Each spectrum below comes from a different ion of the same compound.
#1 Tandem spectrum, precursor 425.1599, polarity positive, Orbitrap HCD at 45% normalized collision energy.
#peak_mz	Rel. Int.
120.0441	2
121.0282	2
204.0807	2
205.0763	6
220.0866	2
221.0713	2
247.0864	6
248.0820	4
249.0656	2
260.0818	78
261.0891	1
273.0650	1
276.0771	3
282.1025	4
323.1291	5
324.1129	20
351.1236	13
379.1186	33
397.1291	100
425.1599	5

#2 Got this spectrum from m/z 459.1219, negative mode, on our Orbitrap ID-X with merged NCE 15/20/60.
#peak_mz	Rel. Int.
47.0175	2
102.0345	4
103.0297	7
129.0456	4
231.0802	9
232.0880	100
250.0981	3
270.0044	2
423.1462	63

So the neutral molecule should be 424.1526 from 425.1599 as [M+H]+, 424.1525 from 459.1219 as [M+Cl]-.
Question: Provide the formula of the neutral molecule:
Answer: C25H20N4O3
Question: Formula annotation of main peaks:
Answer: from the [M+Cl]- precursor, 423.1462 C25H19N4O3-, 232.0880 C15H10N3-, 102.0345 C7H4N-
Question: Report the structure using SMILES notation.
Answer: CCOC(=O)c1cccc(NC(=O)c2cnc(-c3ccccc3)nc2-c2ccncc2)c1
Question: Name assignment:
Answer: ETHYL 3-[2-PHENYL-4-(PYRIDIN-4-YL)PYRIMIDINE-5-AMIDO]BENZOATE
